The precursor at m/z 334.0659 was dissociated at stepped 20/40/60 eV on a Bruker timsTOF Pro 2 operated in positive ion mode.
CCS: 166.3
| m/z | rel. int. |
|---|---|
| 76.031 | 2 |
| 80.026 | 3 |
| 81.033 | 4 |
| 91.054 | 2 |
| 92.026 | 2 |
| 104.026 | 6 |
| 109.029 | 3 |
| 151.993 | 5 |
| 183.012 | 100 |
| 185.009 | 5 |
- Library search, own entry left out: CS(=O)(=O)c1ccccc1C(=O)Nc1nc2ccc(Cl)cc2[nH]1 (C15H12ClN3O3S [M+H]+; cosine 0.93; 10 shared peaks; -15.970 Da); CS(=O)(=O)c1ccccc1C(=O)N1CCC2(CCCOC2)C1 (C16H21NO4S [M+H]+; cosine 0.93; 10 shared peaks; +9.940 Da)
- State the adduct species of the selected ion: [M+H]+
- Formula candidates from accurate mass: C9H11F4N3O6 (+0.7 ppm), C15H12FN3O3S (+0.8 ppm), C8H15ClF2N5O3P (+5.1 ppm), C11H12FN3O8 (-6.7 ppm), C13H12ClN7S (+6.8 ppm); 85 CHNOPSFCl formulas within 10 ppm
- Molecular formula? C15H12FN3O3S
- Which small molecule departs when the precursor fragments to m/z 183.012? C7H6FN3
- Does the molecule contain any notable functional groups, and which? amide, sulfone, benzene ring, imidazole, aryl fluoride
- Structure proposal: CS(=O)(=O)c1ccccc1C(=O)Nc1nc2ccc(F)cc2[nH]1
